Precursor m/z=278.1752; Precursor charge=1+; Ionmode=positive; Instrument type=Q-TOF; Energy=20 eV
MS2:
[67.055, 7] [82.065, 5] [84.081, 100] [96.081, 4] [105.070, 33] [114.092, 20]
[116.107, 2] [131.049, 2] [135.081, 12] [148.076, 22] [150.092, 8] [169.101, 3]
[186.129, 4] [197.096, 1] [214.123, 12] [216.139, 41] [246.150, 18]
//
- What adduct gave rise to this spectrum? [M+H]+
- Possible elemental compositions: C16H23NO3 (+0.5 ppm), C11H24ClN5O (+3.6 ppm), C9H20FN7O2 (+6.0 ppm), C14H20FN5 (-8.5 ppm), C14H22F3NO (+9.3 ppm); 9 CHNOPSFCl formulas within 10 ppm
- MolecularFormula: C16H23NO3
- Putative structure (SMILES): C(OC)c1cccc(CC(=O)NC2CCC2COC)c1
